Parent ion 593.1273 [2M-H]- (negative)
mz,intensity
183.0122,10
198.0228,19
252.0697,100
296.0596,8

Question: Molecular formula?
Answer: C13H15NO5S
Question: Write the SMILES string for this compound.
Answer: O=S(=O)(c1ccc2c(c1)CCO2)N1CCC(C(=O)O)C1
Question: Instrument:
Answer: Bruker timsTOF Pro 2
Question: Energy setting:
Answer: 60 eV
Question: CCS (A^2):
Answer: 220.1
